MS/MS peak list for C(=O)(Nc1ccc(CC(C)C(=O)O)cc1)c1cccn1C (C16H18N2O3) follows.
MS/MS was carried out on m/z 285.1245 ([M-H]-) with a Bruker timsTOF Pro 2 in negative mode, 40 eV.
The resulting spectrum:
- dominant: 239.119, 212.096, 80.050, 199.088
- intermediate: 160.075, 158.061, 204.067, 73.030, 225.106, 285.127, 105.058, 147.057
- minor: 132.082, 122.062, 103.041, 118.027, 104.053, 131.038
Collision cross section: 175.6
